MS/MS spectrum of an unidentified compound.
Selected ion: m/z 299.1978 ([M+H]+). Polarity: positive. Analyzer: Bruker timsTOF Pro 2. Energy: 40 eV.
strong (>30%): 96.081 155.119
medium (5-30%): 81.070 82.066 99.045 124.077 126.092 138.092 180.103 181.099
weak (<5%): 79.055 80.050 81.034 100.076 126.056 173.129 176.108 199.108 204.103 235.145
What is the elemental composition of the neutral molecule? C15H26N2O4
Please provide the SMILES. CCOC1CC(C(=O)N2CCCC(O)(CC(=O)NC)C2)C1
